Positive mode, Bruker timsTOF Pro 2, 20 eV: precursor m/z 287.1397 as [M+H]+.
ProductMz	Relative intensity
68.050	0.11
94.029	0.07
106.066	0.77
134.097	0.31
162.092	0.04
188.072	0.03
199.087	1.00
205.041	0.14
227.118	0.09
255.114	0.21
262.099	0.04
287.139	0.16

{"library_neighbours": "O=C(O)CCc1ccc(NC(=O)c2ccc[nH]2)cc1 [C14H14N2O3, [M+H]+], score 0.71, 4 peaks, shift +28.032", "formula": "C16H18N2O3", "fragments": "255.114 C15H15N2O2+, 227.118 C14H15N2O+, 199.087 C12H11N2O+, 162.092 C10H12NO+, 134.097 C9H12N+, 106.066 C7H8N+, 94.029 C5H4NO+, 68.050 C4H6N+", "smiles": "COC(=O)C(C)Cc1ccc(NC(=O)c2ccc[nH]2)cc1", "name": "methyl 2-methyl-3-[4-(1H-pyrrole-2-amido)phenyl]propanoate"}
